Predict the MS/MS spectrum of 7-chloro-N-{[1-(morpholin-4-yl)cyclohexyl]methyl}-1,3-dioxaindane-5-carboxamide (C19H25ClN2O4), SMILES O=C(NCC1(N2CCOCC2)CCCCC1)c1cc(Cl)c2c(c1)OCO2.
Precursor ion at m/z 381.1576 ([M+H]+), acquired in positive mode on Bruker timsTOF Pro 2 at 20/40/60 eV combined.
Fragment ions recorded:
strong (>30%): 182.9849 294.0895 381.1582
medium (5-30%): 88.0757 95.0859 98.9999 154.9899 200.0113
weak (<5%): 126.9948
Ion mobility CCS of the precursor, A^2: 191.2
